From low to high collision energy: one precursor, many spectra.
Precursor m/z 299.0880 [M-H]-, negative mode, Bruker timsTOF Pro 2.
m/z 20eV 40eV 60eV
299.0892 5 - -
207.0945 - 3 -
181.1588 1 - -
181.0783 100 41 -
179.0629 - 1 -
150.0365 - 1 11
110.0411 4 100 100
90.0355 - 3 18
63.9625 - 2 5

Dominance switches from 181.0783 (C9H10FN2O-) to 110.0411 (C6H5FN-) across the collision energy range.
Formula:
C13H17FN2O3S
Predicted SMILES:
C1C(N(C)CC(=O)Nc2cccc(F)c2)CCS1(=O)=O
